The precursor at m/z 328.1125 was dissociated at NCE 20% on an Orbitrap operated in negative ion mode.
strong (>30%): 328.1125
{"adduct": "[M-H]-", "neutral_mass": "329.1198", "candidate_formulas": "C17H19N3O2S (-0.1 ppm), C15H21FNO4P (+1.7 ppm), C9H23N5O4S2 (+1.9 ppm), C13H22ClF2NO4 (-2.3 ppm), C11H25Cl2N5S (-3.0 ppm); 25 CHNOPSFCl formulas within 5 ppm", "formula": "C17H19N3O2S"}
